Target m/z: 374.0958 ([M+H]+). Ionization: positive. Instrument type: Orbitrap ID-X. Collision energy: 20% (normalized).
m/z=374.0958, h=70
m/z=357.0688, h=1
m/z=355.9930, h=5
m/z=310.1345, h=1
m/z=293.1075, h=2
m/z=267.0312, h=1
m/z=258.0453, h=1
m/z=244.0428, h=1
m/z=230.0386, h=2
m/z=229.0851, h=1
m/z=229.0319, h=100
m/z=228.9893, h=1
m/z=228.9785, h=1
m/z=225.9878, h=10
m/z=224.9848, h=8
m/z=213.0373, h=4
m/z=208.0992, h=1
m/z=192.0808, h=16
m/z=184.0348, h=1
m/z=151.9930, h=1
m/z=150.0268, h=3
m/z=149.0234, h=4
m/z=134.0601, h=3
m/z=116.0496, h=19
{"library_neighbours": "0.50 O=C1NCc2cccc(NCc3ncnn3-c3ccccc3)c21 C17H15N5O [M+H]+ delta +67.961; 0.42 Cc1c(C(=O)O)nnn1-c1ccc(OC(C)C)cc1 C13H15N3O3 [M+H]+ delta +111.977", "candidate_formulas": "C21H15N3O2S (+0.1 ppm), C10H20FN5O5S2 (-1.2 ppm), C18H19ClF3NS (+1.7 ppm), C9H15F3N7O4P (+2.7 ppm), C18H13F2N3O4 (+3.0 ppm); 68 CHNOPSFCl formulas within 5 ppm", "formula": "C21H15N3O2S", "fragments": "229.0319 C13H9O2S+, 192.0808 C14H10N+, 116.0496 C8H6N+", "smiles": "N#Cc1ccccc1CN1N=C(c2ccccc2)c2ccccc2S1(=O)=O"}
